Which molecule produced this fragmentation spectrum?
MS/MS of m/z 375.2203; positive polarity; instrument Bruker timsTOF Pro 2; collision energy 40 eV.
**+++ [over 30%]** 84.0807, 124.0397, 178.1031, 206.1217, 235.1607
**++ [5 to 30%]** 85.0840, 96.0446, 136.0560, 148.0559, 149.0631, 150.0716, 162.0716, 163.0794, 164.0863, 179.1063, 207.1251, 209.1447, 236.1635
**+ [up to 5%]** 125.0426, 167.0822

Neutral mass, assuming [M+H]+: 375.2203 - 1.0073 = 374.2130 Da.
Formula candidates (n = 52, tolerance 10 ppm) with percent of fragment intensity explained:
C17H28F2N4O3 +0.2 ppm, 90%
C18H32FN2O3P -1.2 ppm, 85%
C20H27FN4O2 +3.3 ppm, 93%
C15H28ClFN8 +5.5 ppm, 79%
C17H31FN4O2S -5.8 ppm, 91%
Fragments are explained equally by C20H27FN4O2 and C17H31FN4O2S; identified formula C20H27FN4O2 (+3.3 ppm, RDBE 9).
Annotated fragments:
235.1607 C14H20FN2+, loss of C6H8N2O2
206.1217 C12H15FN2+, loss of C8H13N2O2
178.1031 C11H13FN+, loss of C9H15N3O2
163.0794 C10H10FN+, loss of C10H18N3O2
150.0716 C9H9FN+, loss of C11H19N3O2
136.0560 C8H7FN+, loss of C12H21N3O2
124.0397 C6H6NO2+, loss of C14H22FN3
96.0446 C5H6NO+, loss of C15H22FN3O
84.0807 C5H10N+, loss of C15H18FN3O2
Structural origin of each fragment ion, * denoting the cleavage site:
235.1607 *C(C)c1cc(F)ccc1N1CCN(CC)CC1
206.1217 *c1cc(F)ccc1N1CCN(CC)CC1
136.0560 *NC(C)c1cc(F)ccc1*
124.0397 *C(=O)c1oc(C)nc1C
The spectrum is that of N-{1-[2-(4-ethylpiperazin-1-yl)-5-fluorophenyl]ethyl}-2,4-dimethyl-1,3-oxazole-5-carboxamide, C20H27FN4O2, SMILES CCN1CCN(c2ccc(F)cc2C(C)NC(=O)c2oc(C)nc2C)CC1.
Because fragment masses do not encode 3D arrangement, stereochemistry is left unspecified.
